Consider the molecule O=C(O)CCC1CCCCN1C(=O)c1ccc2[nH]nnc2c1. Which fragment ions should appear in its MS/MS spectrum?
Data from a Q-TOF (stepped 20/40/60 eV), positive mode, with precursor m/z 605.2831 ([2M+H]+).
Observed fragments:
mz	RA [%]	assignment
118.0293	7
140.1081	17	C8H14NO+
146.0352	75	C7H4N3O+
158.1176	8	C8H16NO2+
285.1354	2	C15H17N4O2+
303.1446	100	C15H19N4O3+
CCS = 232.6
